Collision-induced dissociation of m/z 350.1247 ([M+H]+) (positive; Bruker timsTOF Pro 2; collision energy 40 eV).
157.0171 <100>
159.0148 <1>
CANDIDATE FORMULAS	C15H19ClF3N3O (+1.6 ppm), C8H16ClF4N9 (+6.0 ppm), C10H24FN3O5S2 (+9.4 ppm); 76 CHNOPSFCl formulas within 10 ppm
FORMULA	C15H19ClF3N3O
FRAGMENTS	157.0171 C6H6ClN2O+
SMILES	Cc1c(Cl)c(C(=O)N2CCC(C(F)(F)F)C3(CCC3)C2)nn1C
